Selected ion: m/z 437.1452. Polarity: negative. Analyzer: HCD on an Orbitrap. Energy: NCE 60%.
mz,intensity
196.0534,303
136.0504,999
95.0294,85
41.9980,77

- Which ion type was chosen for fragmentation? [M-H]-
- Exact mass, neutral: 438.1526
- Ion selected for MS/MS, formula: C23H22FN4O2S-
- Write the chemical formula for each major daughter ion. 41.9980 CNO-
- Interpret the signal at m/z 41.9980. CNO-
- Which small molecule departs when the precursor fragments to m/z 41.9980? C22H22FN3OS
- Hallmark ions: 41.9980 = cyanate
- Formula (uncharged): C23H23FN4O2S
- Index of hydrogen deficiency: 14
- What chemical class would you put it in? Benzene and substituted derivatives / Benzoic acids and derivatives
- Functional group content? amide; thioether; benzene ring; aryl fluoride
- Deduced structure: CC(NC(=O)c1ccc(Oc2nccnc2N2CCSCC2)cc1)c1ccc(F)cc1
